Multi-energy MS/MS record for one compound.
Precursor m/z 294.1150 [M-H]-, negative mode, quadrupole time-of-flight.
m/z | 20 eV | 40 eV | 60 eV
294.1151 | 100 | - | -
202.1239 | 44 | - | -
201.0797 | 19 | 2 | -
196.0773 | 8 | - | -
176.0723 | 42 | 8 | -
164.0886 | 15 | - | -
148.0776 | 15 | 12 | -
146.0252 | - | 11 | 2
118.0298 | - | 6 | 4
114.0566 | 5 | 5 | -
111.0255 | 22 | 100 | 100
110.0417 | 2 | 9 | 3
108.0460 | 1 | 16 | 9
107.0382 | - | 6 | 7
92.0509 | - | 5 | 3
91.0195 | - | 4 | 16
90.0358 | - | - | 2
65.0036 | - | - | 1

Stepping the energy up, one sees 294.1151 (C15H17FNO4-) lose its lead to 111.0255 (C6H4FO-).
fragments	202.1239 C13H16NO-, 201.0797 C12H11NO2-, 164.0886 C10H11FN-, 146.0252 C8H4NO2-, 111.0255 C6H4FO-, 108.0460 C6H6NO-
formula	C15H18FNO4
smiles	CCC(Oc1ccccc1F)C(=O)N1CCC(C(=O)O)C1
